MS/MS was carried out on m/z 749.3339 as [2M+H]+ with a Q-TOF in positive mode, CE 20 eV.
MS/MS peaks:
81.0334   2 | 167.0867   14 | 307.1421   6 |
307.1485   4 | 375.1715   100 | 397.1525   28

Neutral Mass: 374.1630
Formula: C23H22N2O3
Smiles: c1cccc(C(NC(=O)C2CC(=O)N(Cc3ccco3)C2)c2ccccc2)c1
